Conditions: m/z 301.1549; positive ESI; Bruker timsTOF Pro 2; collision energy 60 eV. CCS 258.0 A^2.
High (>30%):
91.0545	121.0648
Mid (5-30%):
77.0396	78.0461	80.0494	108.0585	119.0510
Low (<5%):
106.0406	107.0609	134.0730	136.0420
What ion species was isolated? [M+H]+. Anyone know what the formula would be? C17H20N2O3. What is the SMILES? CCC(NC(=O)Cn1ccccc1=O)c1ccc(OC)cc1. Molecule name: N-[1-(4-methoxyphenyl)propyl]-2-(2-oxo-1,2-dihydropyridin-1-yl)acetamide.
